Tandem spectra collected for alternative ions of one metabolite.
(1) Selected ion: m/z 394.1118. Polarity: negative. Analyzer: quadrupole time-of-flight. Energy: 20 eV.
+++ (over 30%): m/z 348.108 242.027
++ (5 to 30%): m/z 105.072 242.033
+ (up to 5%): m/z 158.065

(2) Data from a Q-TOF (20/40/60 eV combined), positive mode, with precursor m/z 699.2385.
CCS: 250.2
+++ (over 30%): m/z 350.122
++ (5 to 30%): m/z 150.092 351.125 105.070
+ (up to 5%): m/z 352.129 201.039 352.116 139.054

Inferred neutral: 349.1136 from 394.1118 as [M+HCOO]-, 349.1156 from 699.2385 as [2M+H]+
{"formula": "C18H20FNO3S", "fragments": "from the [M+HCOO]- precursor, 348.108 C18H19FNO3S-", "smiles": "CC(NC(=O)Cc1cccc(C)c1)c1ccc(S(C)(=O)=O)c(F)c1"}
